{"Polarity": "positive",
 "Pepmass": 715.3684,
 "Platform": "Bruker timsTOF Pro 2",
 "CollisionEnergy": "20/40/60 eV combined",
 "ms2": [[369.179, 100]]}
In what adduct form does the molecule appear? [2M+Na]+. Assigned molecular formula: C19H26N2O4. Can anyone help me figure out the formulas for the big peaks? 369.179 C19H26N2NaO4+.
